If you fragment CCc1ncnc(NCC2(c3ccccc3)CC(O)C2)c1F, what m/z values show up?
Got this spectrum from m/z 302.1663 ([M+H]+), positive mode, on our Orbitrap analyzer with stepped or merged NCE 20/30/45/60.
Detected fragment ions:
91.0540; 15 / 127.0538; 29 / 128.0618; 30 /
142.0774; 100 / 143.0854; 12 / 302.1668; 91
